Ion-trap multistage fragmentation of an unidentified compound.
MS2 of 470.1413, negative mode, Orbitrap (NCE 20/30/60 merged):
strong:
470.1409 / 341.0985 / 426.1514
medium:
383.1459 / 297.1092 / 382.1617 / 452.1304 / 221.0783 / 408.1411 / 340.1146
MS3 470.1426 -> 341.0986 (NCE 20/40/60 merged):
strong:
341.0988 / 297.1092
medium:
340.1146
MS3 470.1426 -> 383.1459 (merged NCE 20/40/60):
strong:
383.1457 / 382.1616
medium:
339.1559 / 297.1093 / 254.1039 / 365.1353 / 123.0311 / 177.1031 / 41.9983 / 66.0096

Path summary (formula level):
C20H20N7O7- -(C5H7NO3)-> C15H13N6O4-
C20H20N7O7- -(C2HNO3)-> C18H19N6O4-
1. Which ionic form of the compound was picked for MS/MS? [M-H]-
2. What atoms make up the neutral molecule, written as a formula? C20H21N7O7
3. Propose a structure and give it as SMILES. Nc1nc(=O)c2c([nH]1)NCC1CN(c3ccc(C(=O)NC(CCC(=O)O)C(=O)O)cc3)C(=O)N21
